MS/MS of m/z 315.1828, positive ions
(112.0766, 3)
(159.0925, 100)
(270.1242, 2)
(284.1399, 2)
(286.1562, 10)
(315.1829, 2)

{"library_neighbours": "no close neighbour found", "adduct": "[M+H]+", "candidate_formulas": "C17H22N4O2 (+4.0 ppm), C12H28FN2O4P (-4.9 ppm), C13H28ClFN2O3 (-5.5 ppm), C9H26N6O4S (+6.0 ppm), C14H23F5N2 (-8.3 ppm); 26 CHNOPSFCl formulas within 10 ppm", "formula": "C17H22N4O2", "smiles": "Cc1ccc2c(c1)nc(CNC(=O)C1(C)CCC(=O)NC1)n2C", "instrument": "Bruker timsTOF Pro 2", "collision_energy": "40 eV"}
